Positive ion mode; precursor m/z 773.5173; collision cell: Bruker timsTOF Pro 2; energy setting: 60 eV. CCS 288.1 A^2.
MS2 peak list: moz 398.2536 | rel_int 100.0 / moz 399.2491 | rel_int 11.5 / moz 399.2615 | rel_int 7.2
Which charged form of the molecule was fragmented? [2M+Na]+
Proposed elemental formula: C20H33N5O2
Identify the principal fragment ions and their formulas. 398.2536 C20H33N5NaO2+
